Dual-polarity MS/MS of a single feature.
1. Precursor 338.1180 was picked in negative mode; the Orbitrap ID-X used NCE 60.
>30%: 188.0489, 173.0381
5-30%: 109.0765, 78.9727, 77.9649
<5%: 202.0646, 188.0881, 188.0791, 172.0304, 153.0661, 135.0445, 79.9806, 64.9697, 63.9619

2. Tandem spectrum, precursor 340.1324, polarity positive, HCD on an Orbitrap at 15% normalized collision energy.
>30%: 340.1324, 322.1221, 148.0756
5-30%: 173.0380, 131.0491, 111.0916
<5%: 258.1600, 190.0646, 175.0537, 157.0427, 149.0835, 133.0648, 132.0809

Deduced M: 339.1253 from 338.1180 as [M-H]-, 339.1251 from 340.1324 as [M+H]+.
- Neutral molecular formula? C15H21N3O4S
- Label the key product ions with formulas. from the [M+H]+ precursor, 322.1221 C15H20N3O3S+, 173.0380 C6H9N2O2S+, 148.0756 C9H10NO+, 131.0491 C9H7O+, 111.0916 C6H11N2+
- Candidate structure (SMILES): C(NS(=O)(=O)c1c(C)nn(C)c1C)C1(O)CCCc2occc21
